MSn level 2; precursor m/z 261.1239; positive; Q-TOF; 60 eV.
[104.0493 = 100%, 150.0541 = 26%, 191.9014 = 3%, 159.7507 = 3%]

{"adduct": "[M+H]+", "candidate_formulas": "C14H16N2O3 (+2.0 ppm), C11H17FN2O4 (-2.4 ppm), C9H17ClN6O (+5.3 ppm), C12H13FN6 (-7.5 ppm); 18 CHNOPSFCl formulas within 10 ppm", "formula": "C14H16N2O3", "precursor_ion": "C14H17N2O3+", "fragments": "150.0541 C8H8NO2+; 104.0493 C7H6N+", "rdbe": "8", "smiles": "O=C(NC(Cc1ccncc1)C(=O)O)C1CC=CC1"}
